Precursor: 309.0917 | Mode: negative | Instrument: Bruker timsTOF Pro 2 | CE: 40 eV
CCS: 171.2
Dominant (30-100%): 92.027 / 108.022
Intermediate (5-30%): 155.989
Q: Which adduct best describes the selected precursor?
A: [M-H]-
Q: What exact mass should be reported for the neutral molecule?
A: 310.0987
Q: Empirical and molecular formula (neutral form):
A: C14H18N2O4S
Q: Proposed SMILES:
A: CC(c1nc(C(C)(C)C)no1)S(=O)(=O)c1ccc(O)cc1
